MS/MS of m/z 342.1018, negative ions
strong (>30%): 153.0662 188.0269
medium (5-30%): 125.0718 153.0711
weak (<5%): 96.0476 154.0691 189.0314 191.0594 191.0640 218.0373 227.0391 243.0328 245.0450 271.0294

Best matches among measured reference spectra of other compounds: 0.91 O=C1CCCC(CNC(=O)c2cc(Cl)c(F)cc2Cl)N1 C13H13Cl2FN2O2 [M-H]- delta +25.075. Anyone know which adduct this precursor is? [M-H]-. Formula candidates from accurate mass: C11H17F4N5OS (+0.2 ppm), C18H18ClN3O2 (+0.9 ppm), C14H24Cl2FNO3 (-7.7 ppm); 66 CHNOPSFCl formulas within 10 ppm. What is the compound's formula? C18H18ClN3O2. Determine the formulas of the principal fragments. 243.0328 C13H8ClN2O-; 188.0269 C11H7ClN-; 153.0662 C7H9N2O2-; 125.0718 C6H9N2O-. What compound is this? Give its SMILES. O=C(CNC(=O)c1cncc(-c2ccc(Cl)cc2)c1)NCC1CC1. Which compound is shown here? 2-{[5-(4-chlorophenyl)pyridin-3-yl]formamido}-N-(cyclopropylmethyl)acetamide. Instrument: Bruker timsTOF Pro 2. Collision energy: 40 eV. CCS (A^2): 189.6.
